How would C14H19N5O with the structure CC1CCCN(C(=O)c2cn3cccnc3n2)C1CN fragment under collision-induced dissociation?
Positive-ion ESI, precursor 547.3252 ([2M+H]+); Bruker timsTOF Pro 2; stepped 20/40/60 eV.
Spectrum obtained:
m/z 274.1664 | intensity 100 | annotation C14H20N5O+,
m/z 256.1558 | intensity 48 | annotation C14H18N5+,
m/z 257.1403 | intensity 17 | annotation C14H17N4O+,
m/z 98.0975 | intensity 7 | annotation C6H12N+,
m/z 248.1483 | intensity 6 | annotation C12H18N5O+,
m/z 146.0348 | intensity 4 | annotation C7H4N3O+,
m/z 138.1279 | intensity 2
Collision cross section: 226.0
